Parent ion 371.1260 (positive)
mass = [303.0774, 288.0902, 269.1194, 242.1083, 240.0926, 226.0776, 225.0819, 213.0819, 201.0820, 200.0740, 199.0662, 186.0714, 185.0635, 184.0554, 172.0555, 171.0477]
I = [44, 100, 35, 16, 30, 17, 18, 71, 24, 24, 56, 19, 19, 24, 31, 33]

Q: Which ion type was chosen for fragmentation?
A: [M+H]+
Q: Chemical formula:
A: C17H15FN6O3
Q: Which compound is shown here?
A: Tedizolid
Q: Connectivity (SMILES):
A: Cn1nnc(-c2ccc(-c3ccc(N4CC(CO)OC4=O)cc3F)cn2)n1
Q: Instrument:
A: Orbitrap ID-X
Q: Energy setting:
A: NCE 60
